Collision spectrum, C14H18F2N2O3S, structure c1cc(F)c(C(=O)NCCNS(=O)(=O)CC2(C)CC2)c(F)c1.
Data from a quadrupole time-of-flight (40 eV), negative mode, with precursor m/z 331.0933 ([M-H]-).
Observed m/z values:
strong (>30%): 113.0205 93.0152
medium (5-30%): 73.0088
weak (<5%): 148.0425
Ion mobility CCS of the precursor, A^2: 175.2
